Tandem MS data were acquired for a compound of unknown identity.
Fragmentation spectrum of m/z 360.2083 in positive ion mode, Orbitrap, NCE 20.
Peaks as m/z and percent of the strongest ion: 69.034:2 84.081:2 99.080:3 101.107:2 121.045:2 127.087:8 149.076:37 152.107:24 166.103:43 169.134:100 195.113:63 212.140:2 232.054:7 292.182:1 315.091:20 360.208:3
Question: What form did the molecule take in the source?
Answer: [M+H]+
Question: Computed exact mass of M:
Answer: 359.2009
Question: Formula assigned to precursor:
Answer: C20H27FN3O2+
Question: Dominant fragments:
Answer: 195.113 C10H15N2O2+, 169.134 C9H17N2O+, 166.103 C10H13FN+
Question: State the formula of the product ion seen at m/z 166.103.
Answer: C10H13FN+
Question: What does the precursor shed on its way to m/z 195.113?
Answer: C10H12FN
Question: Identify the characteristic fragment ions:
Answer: 84.081 = tetrahydropyridinium (piperidine type)
Question: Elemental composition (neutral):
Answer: C20H26FN3O2
Question: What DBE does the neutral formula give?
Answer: 9
Question: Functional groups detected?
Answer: amide; urea; benzene ring; piperidine; aryl fluoride
Question: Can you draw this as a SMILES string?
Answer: O=C(NCC1(c2ccc(F)cc2)CC1)NC1CCN(C(=O)C2CC2)CC1
